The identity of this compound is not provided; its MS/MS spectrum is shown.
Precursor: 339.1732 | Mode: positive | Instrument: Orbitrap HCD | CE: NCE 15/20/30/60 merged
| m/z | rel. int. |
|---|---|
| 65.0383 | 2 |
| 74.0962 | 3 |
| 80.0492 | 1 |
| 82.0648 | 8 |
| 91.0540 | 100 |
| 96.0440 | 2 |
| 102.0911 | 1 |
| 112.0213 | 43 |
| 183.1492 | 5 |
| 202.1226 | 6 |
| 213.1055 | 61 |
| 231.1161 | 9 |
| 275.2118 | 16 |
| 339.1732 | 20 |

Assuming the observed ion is [M+H]+, M is 339.1732 - 1.0073 = 338.1659 Da.
Only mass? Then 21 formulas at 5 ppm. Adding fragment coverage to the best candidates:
C17H26N2O3S -1.4 ppm, 100%
C11H27N6O2PS +1.6 ppm, 94%
C15H20F2N6O -2.2 ppm, 53%
C10H23FN8O2S +3.1 ppm, 94%
C14H27FN2O4S -4.8 ppm, 53%
Best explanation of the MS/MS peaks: C17H26N2O3S (-1.4 ppm, RDBE 6).
What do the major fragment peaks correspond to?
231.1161 C10H19N2O2S+, loss of C7H8O
213.1055 C10H17N2OS+, loss of C7H10O2
112.0213 C5H6NS+, loss of C12H21NO3
91.0540 C7H7+, loss of C10H20N2O3S; benzyl/tropylium
82.0648 C5H8N+, loss of C12H19NO3S
Assign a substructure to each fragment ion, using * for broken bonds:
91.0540 *Cc1ccccc1
82.0648 *C1CCN(*)CC1
Structure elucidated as CCN(CC)C(=O)C1CCN(S(=O)(=O)Cc2ccccc2)CC1; its formula is C17H26N2O3S.
